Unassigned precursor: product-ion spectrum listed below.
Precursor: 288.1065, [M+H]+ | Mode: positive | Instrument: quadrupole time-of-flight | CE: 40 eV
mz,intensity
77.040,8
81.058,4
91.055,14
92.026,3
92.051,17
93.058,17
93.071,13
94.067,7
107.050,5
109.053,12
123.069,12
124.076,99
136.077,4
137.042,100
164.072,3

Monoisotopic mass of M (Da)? 287.0980. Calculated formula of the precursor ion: C16H18NO2S+. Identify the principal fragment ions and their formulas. 137.042 C8H9S+; 124.076 C7H10NO+; 93.058 C6H7N+; 92.051 C6H6N+; 91.055 C7H7+. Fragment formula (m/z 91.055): C7H7+. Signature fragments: 77.040 = phenyl. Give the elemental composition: C16H17NO2S. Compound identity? N-(3-methoxyphenyl)-2-[(4-methylphenyl)sulfanyl]acetamide. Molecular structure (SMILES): COc1cccc(NC(=O)CSc2ccc(C)cc2)c1.
